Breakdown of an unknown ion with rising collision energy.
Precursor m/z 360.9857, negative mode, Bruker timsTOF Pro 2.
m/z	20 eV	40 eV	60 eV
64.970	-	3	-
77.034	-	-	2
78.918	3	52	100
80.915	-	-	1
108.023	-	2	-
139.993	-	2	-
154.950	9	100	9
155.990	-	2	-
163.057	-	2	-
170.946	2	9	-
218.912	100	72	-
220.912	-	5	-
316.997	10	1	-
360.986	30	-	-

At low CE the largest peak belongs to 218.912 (C6H4BrO2S-); by high CE, 78.918 (Br-) is largest.
Adduct	[M-H]-
Formula	C12H15BrN2O4S
Smiles	c1c(C(=O)O)ccc(S(=O)(=O)N2CCN(C)CC2)c1Br
